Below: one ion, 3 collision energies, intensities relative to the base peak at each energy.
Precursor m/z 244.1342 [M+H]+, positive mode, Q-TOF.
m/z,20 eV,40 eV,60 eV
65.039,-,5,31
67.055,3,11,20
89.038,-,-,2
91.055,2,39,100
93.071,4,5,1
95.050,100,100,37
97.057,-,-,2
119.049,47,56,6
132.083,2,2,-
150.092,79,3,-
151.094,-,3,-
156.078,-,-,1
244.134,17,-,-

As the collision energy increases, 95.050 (C6H7O+) gives way to 91.055 (C7H7+) as the dominant ion.
Main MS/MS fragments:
150.092 C9H12NO+; 119.049 C8H7O+; 95.050 C6H7O+; 91.055 C7H7+; 67.055 C5H7+; 65.039 C5H5+
Which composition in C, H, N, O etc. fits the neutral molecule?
C15H17NO2
Resolved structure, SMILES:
Cc1ccc(C(=O)N(C)C(C)c2ccco2)cc1
